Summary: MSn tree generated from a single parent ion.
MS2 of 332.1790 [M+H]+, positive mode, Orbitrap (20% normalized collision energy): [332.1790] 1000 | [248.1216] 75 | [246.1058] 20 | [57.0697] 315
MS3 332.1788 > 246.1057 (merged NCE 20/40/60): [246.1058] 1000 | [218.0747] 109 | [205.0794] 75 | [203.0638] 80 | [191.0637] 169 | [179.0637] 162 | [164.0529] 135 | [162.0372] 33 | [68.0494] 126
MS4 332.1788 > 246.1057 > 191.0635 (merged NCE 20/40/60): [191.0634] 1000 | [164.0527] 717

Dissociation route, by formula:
C18H26N3OS+ -(C5H10O)-> C13H16N3S+ -(C3H5N)-> C10H11N2S+
formula	C18H25N3OS
smiles	c12nc(N3CCN(C(=O)C(C)(C)C)CC3)sc1c(C)ccc2C
